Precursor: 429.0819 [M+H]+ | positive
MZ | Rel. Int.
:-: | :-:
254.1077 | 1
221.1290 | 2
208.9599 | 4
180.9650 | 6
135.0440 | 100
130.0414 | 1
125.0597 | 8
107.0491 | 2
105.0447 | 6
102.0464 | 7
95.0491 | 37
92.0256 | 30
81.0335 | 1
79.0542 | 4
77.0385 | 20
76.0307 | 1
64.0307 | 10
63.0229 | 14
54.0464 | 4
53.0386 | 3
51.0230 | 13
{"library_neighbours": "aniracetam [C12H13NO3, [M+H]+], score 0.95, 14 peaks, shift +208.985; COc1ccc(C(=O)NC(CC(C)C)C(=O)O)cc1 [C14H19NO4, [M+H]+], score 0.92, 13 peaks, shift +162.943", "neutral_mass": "428.0736", "formula": "C21H21BrN2O3", "fragments": "135.0440 C8H7O2+, 95.0491 C6H7O+, 92.0256 C6H4O+", "smiles": "COc1ccc(C(=O)N2CCN(C(=O)C=Cc3ccc(Br)cc3)CC2)cc1", "instrument": "Orbitrap ID-X, MSn scans merged into one pseudo-MS2", "collision_energy": "stepped or merged NCE 15/20/40/60"}
